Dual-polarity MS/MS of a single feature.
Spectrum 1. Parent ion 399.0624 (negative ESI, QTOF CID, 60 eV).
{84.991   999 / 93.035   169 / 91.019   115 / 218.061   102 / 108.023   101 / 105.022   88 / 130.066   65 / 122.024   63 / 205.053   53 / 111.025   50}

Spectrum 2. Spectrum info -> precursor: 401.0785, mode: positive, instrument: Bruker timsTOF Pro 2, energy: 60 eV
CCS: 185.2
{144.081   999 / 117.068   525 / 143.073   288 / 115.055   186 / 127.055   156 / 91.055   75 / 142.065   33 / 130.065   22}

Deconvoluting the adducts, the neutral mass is 400.0697 from 399.0624 as [M-H]-, 400.0712 from 401.0785 as [M+H]+.
{"formula": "C17H15F3N2O4S", "fragments": "from the [M-H]- precursor, 130.066 C9H8N-, 93.035 C6H5O-, 91.019 C6H3O-, 84.991 CF3O-", "smiles": "O=S(=O)(NCCc1cccc2[nH]ccc12)c1c(O)cccc1OC(F)(F)F"}
